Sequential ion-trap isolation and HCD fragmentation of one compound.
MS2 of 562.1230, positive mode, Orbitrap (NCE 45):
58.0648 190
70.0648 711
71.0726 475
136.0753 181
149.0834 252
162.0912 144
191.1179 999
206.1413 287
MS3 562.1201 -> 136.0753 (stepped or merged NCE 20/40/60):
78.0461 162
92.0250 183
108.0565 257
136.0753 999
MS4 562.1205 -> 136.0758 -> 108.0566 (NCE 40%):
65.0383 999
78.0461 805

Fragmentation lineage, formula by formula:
C23H29BrN7O3S+ -(C15H19BrN6O2S)-> C8H10NO+ -(CH2N)-> C7H8O+
1. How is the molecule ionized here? [M+H]+
2. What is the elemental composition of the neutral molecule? C23H28BrN7O3S
3. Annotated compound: ALK inhibitor 1
4. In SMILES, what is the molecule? CNS(=O)(=O)c1ccccc1Nc1nc(Nc2ccc(N3CCN(C)CC3)cc2OC)ncc1Br
